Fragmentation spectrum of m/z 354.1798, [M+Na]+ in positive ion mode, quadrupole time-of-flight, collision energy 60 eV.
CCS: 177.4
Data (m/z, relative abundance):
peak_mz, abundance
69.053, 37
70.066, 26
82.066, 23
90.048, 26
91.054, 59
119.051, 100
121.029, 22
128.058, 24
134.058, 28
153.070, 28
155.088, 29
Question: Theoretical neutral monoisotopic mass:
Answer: 331.1896
Question: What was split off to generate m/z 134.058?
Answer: C12H16N2O2
Question: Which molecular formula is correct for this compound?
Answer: C18H25N3O3
Question: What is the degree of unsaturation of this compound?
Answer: 8
Question: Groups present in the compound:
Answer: amide; benzene ring; piperidine
Question: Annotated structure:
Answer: CC(C)(NC(=O)C1CCCN(C(=O)Cc2ccccc2)C1)C(N)=O
Question: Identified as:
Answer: 2-methyl-2-{[1-(2-phenylacetyl)piperidin-3-yl]formamido}propanamide
